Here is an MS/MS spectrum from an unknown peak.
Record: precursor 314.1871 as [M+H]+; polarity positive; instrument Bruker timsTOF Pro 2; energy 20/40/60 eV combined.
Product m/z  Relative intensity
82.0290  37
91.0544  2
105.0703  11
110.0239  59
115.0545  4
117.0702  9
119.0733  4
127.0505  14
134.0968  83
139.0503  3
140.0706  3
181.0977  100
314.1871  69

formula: C18H23N3O2
smiles: Cc1cc(C(=O)NCC(C)(C)N2CCc3ccccc3C2)on1
